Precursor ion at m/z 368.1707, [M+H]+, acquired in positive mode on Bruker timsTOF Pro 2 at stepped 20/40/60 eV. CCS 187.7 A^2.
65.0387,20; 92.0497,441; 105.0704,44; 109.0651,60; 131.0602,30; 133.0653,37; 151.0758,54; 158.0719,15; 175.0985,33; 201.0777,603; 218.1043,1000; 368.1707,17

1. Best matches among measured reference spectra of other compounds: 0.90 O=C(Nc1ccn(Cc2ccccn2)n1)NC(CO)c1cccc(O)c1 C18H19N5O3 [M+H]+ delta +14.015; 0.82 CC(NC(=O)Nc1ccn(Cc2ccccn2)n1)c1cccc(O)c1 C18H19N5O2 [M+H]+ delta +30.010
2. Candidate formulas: C14H22ClN9O (-0.4 ppm), C16H25ClF3N3O (-1.1 ppm), C19H21N5O3 (-2.8 ppm), C22H25NO2S (+7.7 ppm); 57 CHNOPSFCl formulas within 10 ppm
3. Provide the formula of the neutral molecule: C19H21N5O3
4. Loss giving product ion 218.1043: C9H10O2
5. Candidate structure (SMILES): CC(CO)(NC(=O)Nc1ccn(Cc2ccccn2)n1)c1cccc(O)c1
